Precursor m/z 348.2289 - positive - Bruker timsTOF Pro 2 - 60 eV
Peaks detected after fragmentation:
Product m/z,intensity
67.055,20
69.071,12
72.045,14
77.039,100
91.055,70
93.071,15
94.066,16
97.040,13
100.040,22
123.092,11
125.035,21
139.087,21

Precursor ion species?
[M+H]+
Mass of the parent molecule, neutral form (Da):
347.2209
Any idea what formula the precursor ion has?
C19H30N3O3+
Major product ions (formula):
139.087 C7H11N2O+, 91.055 C7H7+, 77.039 C6H5+
Annotation, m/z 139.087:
C7H11N2O+
For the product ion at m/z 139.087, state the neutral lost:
C12H19NO2
Neutral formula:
C19H29N3O3
RDB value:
7
Predicted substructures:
amide
Report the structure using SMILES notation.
CCOC1CC(NC(=O)CCc2nnc(C3CCCC3)o2)C12CCC2
